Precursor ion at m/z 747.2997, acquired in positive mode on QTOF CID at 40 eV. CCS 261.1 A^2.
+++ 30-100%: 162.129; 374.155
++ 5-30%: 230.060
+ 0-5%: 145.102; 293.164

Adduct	[2M+H]+
Neutral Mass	373.1460
Formula	C19H23N3O3S
Smiles	Cc1ccccc1C1(CNC(=O)NCc2ccc(S(N)(=O)=O)cc2)CC1
